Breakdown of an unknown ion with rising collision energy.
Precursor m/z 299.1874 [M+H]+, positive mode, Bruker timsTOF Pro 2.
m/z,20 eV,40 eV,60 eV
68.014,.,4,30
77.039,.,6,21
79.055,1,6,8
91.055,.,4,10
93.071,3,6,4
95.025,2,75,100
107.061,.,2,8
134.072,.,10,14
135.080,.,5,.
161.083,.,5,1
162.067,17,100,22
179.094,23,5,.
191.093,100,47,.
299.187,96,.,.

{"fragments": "191.093 C9H11N4O+; 179.094 C8H11N4O+; 162.067 C8H8N3O+; 134.072 C7H8N3+; 91.055 C7H7+; 77.039 C6H5+", "formula": "C17H22N4O", "smiles": "Nc1nc(C2CC2)ncc1C(=O)N1CC2(CCC2)C1C1CC1", "name": "2-cyclopropyl-5-{1-cyclopropyl-2-azaspiro[3.3]heptane-2-carbonyl}pyrimidin-4-amine"}
